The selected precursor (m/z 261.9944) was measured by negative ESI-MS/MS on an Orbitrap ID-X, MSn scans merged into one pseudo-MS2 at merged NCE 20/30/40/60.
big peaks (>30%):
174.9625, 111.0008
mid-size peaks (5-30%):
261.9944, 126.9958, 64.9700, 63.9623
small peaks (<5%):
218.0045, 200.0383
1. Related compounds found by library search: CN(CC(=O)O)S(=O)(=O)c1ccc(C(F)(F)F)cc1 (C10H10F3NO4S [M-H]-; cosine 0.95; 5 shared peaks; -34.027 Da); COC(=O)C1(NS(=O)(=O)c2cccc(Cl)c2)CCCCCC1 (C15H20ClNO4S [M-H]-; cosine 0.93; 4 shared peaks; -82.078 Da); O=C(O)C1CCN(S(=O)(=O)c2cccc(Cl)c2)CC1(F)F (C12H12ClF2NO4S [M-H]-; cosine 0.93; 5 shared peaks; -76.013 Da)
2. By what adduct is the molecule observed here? [M-H]-
3. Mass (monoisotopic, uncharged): 263.0019
4. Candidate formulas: C13H4F3NS (+0.1 ppm), C9H10ClNO4S (-0.9 ppm), C7H6FN3O5S (+1.7 ppm), C9H3FN5O2P (+3.2 ppm), C8H2FN7OS (-3.3 ppm); 19 CHNOPSFCl formulas within 5 ppm
5. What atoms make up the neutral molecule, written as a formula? C9H10ClNO4S
6. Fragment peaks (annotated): 174.9625 C6H4ClO2S-, 126.9958 C6H4ClO-, 111.0008 C6H4Cl-, 64.9700 HO2S-, 63.9623 O2S-
7. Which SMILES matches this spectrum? CN(C)S(=O)(=O)c1ccc(C(=O)O)cc1Cl
